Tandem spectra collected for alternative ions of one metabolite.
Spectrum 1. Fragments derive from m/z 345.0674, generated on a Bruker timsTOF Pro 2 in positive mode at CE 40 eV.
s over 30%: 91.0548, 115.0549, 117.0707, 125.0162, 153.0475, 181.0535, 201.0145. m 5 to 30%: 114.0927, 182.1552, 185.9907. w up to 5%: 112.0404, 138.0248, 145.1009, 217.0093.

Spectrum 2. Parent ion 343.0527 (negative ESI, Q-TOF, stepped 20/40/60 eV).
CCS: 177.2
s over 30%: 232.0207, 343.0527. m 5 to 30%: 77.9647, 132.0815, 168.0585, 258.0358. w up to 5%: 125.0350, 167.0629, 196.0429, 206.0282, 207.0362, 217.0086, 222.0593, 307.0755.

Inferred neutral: 344.0601 from 345.0674 as [M+H]+, 344.0600 from 343.0527 as [M-H]-
Chemical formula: C14H17ClN2O4S. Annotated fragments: from the [M-H]- precursor, 258.0358 C11H13ClNO2S-; 232.0207 C9H11ClNO2S-; 217.0086 C10H5N2O2S-; 77.9647 NO2S-. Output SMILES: C1(=O)C(NS(=O)(=O)c2cc(C(C)C)ccc2Cl)CC(=O)N1C.
